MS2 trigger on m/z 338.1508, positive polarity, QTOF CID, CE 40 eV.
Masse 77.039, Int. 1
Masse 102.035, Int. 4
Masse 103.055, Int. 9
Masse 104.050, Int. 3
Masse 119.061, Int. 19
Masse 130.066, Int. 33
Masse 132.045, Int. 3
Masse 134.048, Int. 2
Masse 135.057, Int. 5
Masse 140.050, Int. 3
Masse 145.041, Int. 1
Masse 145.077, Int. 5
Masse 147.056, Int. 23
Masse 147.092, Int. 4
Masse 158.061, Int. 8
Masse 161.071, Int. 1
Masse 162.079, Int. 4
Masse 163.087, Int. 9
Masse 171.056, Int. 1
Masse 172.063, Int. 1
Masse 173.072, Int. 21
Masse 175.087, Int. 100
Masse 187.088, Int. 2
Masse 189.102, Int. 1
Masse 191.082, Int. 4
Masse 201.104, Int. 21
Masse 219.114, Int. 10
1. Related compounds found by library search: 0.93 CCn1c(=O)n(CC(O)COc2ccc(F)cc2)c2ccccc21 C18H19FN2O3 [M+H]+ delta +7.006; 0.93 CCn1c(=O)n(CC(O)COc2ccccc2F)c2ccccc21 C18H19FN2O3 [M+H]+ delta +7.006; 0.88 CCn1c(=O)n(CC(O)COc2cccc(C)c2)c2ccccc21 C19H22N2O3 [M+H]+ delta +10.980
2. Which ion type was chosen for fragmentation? [M+H]+
3. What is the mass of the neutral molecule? 337.1426
4. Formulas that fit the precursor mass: C19H19N3O3 (+2.6 ppm), C15H23F3NO2P (+5.0 ppm), C12H24N3O6P (+9.6 ppm); 49 CHNOPSFCl formulas within 10 ppm
5. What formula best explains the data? C19H19N3O3
6. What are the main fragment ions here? 201.104 C12H13N2O+, 175.087 C10H11N2O+, 173.072 C10H9N2O+, 147.056 C8H7N2O+, 130.066 C9H8N+
7. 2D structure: CCn1c(=O)n(CC(O)COc2ccc(C#N)cc2)c2ccccc21
